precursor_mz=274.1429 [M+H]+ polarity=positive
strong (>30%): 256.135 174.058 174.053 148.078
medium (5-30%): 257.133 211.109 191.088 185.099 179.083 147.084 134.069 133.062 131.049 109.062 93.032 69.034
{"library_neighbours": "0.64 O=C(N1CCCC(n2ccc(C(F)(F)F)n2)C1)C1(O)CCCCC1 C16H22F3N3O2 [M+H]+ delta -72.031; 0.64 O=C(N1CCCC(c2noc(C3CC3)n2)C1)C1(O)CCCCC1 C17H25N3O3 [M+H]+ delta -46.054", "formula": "C16H19NO3", "fragments": "256.135 C16H18NO2+; 148.078 C9H10NO+; 131.049 C9H7O+; 93.032 C6H5O+; 69.034 C4H5O+", "smiles": "O=C(O)c1cccc(CCNC(=O)C2CC2C2CC2)c1", "instrument": "Bruker timsTOF Pro 2", "collision_energy": "20 eV", "ccs": "161.5"}
